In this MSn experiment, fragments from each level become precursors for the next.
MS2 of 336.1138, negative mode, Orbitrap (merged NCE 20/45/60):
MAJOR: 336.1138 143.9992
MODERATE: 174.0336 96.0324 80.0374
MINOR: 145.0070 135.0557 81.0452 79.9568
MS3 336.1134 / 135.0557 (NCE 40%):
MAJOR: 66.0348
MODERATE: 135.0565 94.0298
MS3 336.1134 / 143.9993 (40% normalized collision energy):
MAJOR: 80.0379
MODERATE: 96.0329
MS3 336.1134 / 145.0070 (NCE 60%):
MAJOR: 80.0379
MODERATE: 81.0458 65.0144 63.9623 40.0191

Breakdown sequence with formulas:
C14H18N5O3S-, minus C7H11N3O2S gives C7H7N2O-
C14H18N5O3S-, minus C10H13N3O gives C4H5N2O2S-
{"adduct": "[M-H]-", "formula": "C14H19N5O3S", "smiles": "COc1ccnc(N2CCN(S(=O)(=O)c3cn[nH]c3C)CC2)c1"}
